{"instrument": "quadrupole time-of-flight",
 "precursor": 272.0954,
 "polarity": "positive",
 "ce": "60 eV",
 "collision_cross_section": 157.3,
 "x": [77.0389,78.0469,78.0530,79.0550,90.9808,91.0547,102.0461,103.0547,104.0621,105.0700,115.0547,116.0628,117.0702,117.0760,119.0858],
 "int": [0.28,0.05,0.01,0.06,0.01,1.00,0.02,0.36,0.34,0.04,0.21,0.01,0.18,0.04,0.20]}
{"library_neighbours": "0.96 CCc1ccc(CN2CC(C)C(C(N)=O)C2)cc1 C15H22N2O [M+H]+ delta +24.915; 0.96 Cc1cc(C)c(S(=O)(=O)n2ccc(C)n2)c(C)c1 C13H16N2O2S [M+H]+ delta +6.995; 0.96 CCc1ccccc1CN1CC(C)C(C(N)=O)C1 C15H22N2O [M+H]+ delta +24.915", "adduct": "[M+H]+", "formula": "C12H17NO4S", "precursor_ion": "C12H18NO4S+", "smiles": "Cc1cc(C)c(S(=O)(=O)NCCC(=O)O)c(C)c1", "name": "3-(2,4,6-trimethylbenzenesulfonamido)propanoic acid"}
